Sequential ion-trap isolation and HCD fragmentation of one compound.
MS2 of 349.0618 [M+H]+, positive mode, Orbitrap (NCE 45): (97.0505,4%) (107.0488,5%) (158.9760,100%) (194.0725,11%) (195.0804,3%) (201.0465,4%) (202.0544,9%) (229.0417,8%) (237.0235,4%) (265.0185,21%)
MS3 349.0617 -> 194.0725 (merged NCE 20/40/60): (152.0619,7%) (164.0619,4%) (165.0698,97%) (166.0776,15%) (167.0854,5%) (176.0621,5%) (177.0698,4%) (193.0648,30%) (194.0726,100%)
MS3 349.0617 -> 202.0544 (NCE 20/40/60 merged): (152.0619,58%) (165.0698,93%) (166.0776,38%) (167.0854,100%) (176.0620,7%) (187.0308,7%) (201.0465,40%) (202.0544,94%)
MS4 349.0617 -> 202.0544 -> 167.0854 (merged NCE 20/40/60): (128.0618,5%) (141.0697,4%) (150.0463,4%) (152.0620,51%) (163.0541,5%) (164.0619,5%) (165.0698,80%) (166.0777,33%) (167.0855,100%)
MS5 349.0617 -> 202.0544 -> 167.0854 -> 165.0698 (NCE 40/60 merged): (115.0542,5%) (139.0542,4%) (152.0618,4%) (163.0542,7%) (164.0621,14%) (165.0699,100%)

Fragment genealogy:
C16H15Cl2N4O+ -(C3H4ClN4O)-> C13H11Cl+ -(Cl)-> C13H11+ -(H2)-> C13H9+
1. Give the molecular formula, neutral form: C16H14Cl2N4O
2. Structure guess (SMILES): Clc1ccc(COc2cccc(CNc3ncn[nH]3)c2)c(Cl)c1
3. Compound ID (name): N-{3-[(2,4-dichlorobenzyl)oxy]benzyl}-1H-1,2,4-triazol-3-amine
